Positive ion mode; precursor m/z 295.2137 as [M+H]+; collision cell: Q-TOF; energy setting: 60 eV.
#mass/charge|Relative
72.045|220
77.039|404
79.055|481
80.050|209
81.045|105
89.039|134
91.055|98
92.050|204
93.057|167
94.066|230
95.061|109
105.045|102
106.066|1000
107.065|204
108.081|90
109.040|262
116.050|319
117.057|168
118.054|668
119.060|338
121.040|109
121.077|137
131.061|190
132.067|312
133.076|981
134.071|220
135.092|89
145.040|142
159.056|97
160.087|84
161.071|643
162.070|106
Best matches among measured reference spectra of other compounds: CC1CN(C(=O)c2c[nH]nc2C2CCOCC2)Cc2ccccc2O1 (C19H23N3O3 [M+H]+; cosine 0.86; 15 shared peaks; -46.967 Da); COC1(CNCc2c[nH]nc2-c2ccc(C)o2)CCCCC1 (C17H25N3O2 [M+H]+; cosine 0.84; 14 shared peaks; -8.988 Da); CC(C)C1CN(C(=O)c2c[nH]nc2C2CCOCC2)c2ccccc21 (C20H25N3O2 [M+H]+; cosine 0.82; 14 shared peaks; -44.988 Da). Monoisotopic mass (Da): 294.2056. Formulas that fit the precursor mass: C13H31N2O3P (-2.7 ppm), C15H26N4O2 (+2.9 ppm), C12H30N4O2S (-8.6 ppm); 10 CHNOPSFCl formulas within 10 ppm. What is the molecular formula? C15H26N4O2. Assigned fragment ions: 133.076 C8H9N2+; 118.054 C7H6N2+; 106.066 C7H8N+. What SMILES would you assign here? CCC(O)CN1CCCC(c2n[nH]cc2C(=O)N(C)C)C1. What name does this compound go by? 3-{1-[(2S)-2-hydroxybutyl]piperidin-3-yl}-N,N-dimethyl-1H-pyrazole-4-carboxamide.
